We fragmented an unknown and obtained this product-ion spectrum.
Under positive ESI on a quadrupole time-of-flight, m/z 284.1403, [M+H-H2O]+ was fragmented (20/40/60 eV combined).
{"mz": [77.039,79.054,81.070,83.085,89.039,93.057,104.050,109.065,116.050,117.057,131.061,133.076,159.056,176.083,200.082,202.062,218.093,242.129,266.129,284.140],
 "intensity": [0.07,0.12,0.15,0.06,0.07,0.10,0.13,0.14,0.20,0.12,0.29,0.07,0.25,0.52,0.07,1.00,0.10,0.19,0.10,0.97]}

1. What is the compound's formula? C16H19N3O3
2. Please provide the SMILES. O=C(CC1(O)CCCC1)Nc1cccc(-n2cc[nH]c2=O)c1
